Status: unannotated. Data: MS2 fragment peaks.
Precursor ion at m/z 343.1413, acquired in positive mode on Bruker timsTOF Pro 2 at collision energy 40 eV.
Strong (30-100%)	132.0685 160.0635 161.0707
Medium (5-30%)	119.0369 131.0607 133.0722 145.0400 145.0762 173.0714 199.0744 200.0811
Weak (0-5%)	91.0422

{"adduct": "[M+H]+", "neutral_mass": "342.1328", "precursor_ion": "C17H19N4O4+", "fragments": "173.0714 C10H9N2O+, 160.0635 C9H8N2O+, 145.0762 C9H9N2+, 132.0685 C8H8N2+, 131.0607 C8H7N2+", "formula": "C17H18N4O4", "rdbe": "11", "groups": "methoxy; pyridine", "smiles": "O(Cc1nnc(C2(OC)CCOC2)o1)c1cc2cnccc2nc1C"}
